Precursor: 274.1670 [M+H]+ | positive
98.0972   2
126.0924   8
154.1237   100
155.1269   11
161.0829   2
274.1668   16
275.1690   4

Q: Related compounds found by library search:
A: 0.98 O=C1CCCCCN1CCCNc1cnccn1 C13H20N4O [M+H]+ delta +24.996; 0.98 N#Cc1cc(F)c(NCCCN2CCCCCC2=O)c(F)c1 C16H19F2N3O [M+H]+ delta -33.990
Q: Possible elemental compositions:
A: C14H19N5O (+2.8 ppm), C12H24N3O2P (-3.3 ppm), C13H24ClN3O (-3.9 ppm), C9H19F4N5 (+7.6 ppm), C13H23NO5 (+7.7 ppm); 10 CHNOPSFCl formulas within 10 ppm
Q: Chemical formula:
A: C14H19N5O
Q: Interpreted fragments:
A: 154.1237 C9H16NO+, 126.0924 C7H12NO+
Q: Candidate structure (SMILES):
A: N#Cc1nccnc1NCCCN1CCCCCC1=O
Q: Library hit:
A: 3-{[3-(2-oxoazepan-1-yl)propyl]amino}pyrazine-2-carbonitrile
Q: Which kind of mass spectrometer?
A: Bruker timsTOF Pro 2
Q: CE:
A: 20 eV
Q: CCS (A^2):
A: 165.2
